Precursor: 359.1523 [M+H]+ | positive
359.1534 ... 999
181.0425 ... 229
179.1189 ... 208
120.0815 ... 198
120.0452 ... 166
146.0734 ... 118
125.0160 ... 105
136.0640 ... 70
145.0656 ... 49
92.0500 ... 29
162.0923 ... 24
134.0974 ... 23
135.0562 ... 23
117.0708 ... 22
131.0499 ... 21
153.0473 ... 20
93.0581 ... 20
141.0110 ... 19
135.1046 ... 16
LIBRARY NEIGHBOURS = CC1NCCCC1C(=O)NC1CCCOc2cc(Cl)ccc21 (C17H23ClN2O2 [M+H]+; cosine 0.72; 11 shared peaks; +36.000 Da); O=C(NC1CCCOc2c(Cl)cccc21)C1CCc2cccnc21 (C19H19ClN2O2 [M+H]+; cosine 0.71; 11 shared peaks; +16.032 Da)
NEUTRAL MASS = 358.1448
FORMULA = C20H23ClN2O2
FRAGMENTS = 181.0425 C10H10ClO+; 120.0815 C8H10N+; 120.0452 C7H6NO+
DIAGNOSTIC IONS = 125.0160 = chlorobenzyl
SMILES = CC(C)C(C(=O)NC1CCCOc2cc(Cl)ccc21)c1cccnc1
INSTRUMENT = Bruker timsTOF Pro 2
COLLISION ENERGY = stepped 20/40/60 eV
CCS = 191.2
